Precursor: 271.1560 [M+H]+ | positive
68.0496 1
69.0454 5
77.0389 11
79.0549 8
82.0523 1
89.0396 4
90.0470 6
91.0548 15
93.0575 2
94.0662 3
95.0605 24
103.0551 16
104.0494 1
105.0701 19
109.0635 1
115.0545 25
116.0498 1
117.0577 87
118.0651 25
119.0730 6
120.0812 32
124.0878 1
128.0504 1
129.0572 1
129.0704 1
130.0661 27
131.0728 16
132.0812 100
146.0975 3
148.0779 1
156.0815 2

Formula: C15H18N4O
Diagnostic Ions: 91.0548 = benzyl/tropylium, 77.0389 = phenyl
Smiles: O=C(CNCCn1cccn1)N1CCc2ccccc21
Instrument: Bruker timsTOF Pro 2
Collision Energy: 60 eV
Ccs: 163.9
